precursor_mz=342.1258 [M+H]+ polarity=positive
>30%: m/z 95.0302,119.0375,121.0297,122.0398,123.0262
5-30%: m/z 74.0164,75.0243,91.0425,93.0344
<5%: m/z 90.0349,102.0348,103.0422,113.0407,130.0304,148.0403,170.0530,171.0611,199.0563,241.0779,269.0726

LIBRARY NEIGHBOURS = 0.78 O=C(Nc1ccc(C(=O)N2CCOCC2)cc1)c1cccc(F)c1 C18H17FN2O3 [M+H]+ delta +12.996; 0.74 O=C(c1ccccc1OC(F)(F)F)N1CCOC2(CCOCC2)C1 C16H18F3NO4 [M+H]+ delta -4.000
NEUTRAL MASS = 341.1176
CANDIDATE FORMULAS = C13H19F4N3OS (+0.1 ppm), C15H17F2N3O4 (-0.6 ppm), C18H16FN3O3 (+2.8 ppm), C14H15N9S (+4.1 ppm), C13H14F3N7O (-7.8 ppm); 65 CHNOPSFCl formulas within 10 ppm
FORMULA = C18H16FN3O3
SMILES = CC(C)Oc1ccc(-c2nonc2NC(=O)c2ccc(F)cc2)cc1
NAME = 4-fluoro-N-{4-[4-(propan-2-yloxy)phenyl]-1,2,5-oxadiazol-3-yl}benzamide
INSTRUMENT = Bruker timsTOF Pro 2
COLLISION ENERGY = 60 eV
CCS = 183.4
